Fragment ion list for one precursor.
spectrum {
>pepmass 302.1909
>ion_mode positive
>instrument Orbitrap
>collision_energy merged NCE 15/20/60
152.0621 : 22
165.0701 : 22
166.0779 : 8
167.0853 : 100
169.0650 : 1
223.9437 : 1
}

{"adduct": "[M+H]+", "formula": "C22H23N", "name": "N-Benzhydryl-alpha-methylphenethylamine", "smiles": "CC(Cc1ccccc1)NC(c1ccccc1)c1ccccc1"}
